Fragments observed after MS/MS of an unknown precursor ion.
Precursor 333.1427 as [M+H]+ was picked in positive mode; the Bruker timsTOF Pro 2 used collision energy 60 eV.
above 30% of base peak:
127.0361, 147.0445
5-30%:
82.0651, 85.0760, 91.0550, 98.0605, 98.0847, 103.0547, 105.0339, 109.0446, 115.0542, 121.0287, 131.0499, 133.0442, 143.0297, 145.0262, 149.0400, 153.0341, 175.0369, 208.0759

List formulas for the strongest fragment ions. 147.0445 C9H7O2+; 145.0262 C7H4F3+; 85.0760 C4H9N2+
What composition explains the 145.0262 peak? C7H4F3+
Which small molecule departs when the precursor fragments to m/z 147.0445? C6H13F3N2O
Neutral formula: C15H19F3N2O3
How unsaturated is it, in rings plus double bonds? 6
Predicted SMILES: C1CC(=O)NCCN1CC(O)COc1ccccc1C(F)(F)F
Name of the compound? 1-{2-hydroxy-3-[2-(trifluoromethyl)phenoxy]propyl}-1,4-diazepan-5-one
